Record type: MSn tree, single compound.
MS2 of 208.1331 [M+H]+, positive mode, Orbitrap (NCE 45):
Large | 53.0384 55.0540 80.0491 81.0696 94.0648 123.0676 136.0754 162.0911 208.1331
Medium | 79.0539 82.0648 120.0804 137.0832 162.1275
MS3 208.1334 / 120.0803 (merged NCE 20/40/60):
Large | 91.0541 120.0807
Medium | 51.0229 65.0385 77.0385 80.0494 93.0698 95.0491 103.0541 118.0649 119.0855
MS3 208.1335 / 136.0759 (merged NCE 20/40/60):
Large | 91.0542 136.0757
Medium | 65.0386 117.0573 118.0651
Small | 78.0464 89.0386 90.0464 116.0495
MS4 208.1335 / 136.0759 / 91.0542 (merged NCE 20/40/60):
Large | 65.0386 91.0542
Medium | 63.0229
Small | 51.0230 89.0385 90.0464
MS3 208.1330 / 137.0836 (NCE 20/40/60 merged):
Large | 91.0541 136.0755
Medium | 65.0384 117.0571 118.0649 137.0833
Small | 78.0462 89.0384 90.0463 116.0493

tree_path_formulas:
C12H18NO2+, minus C4H8O2 gives C8H10N+
C12H18NO2+, minus C4H8O gives C8H10NO+, minus CH3NO gives C7H7+
C12H18NO2+, minus C4H7O gives C8H11NO+
- From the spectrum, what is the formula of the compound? C12H17NO2
- What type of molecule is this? Organoheterocyclic compounds > Pyridines and derivatives > Hydropyridines
- Give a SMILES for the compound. Cc1cc(C2CCCCC2)n(O)c(=O)c1
- Structure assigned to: Ciclopirox
